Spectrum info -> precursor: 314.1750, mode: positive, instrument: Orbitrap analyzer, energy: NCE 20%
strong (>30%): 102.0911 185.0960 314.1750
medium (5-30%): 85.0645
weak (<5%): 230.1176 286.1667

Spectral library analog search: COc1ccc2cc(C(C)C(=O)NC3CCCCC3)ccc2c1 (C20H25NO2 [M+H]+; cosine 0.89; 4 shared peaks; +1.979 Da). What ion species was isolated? [M+H]+. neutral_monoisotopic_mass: 313.1678. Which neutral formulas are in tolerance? C19H23NO3 (-0.2 ppm), C11H27N3O5S (+1.9 ppm), C16H24FNO4 (-3.9 ppm); 15 CHNOPSFCl formulas within 5 ppm. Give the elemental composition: C19H23NO3. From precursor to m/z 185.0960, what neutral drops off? C6H11NO2. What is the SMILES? C1(CNC(=O)C(C)c2ccc3cc(OC)ccc3c2)CCCO1.
